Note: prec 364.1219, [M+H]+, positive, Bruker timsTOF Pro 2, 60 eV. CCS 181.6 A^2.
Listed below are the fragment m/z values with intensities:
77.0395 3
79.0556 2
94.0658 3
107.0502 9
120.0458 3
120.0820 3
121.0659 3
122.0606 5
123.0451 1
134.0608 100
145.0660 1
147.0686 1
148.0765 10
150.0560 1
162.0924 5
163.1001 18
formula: C18H21NO5S
smiles: COc1ccc(OC)c(S(=O)(=O)N2CC(C)Oc3cc(C)ccc32)c1
